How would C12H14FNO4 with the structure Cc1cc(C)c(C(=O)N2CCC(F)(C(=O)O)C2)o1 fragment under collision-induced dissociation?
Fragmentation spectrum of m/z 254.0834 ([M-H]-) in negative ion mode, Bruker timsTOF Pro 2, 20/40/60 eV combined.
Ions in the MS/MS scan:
major (> 30 %): 190.0876 [C11H12NO2-]
moderate (5–30 %): 95.0500 [C6H7O-] 138.0563 [C7H8NO2-] 210.0937 [C11H13FNO2-] 234.0769 [C12H12NO4-] 254.0838 [C12H13FNO4-]
